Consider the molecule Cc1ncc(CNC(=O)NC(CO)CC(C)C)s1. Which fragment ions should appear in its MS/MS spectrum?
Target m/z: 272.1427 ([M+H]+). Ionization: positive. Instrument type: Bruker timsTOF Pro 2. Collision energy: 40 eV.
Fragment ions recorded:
large (> 30 %): 155.0277 [C6H7N2OS+] | medium (5–30 %): 88.0220,100.0220 [C4H6NS+],112.0221 [C5H6NS+],113.0296 [C5H7NS+] | small (≤ 5 %): 70.9954
Collision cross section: 168.3
